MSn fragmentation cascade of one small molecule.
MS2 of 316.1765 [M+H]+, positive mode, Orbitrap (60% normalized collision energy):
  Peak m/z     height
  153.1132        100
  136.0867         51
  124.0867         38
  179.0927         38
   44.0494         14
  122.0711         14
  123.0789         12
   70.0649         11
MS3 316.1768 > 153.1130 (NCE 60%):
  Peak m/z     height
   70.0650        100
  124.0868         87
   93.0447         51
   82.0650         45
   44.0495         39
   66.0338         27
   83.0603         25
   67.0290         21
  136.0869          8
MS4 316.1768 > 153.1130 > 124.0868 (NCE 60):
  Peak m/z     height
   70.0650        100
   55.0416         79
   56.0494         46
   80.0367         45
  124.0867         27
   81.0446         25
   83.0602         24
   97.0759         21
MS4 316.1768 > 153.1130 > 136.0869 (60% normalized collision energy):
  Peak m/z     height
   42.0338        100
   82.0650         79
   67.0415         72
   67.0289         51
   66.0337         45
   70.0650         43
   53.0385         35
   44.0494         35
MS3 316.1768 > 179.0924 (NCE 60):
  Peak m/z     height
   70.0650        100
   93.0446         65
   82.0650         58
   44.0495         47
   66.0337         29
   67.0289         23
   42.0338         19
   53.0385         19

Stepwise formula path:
C16H22N5O2+ -(C9H9NO2)-> C7H13N4+ -(CH3N)-> C6H10N3+
C16H22N5O2+ -(C9H9NO2)-> C7H13N4+ -(H3N)-> C7H10N3+
C16H22N5O2+ -(C8H11NO)-> C8H11N4O+
FORMULA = C16H21N5O2
SMILES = C(NC(=O)Nc1ccc(OC)cc1C)c1nccc(N(C)C)n1
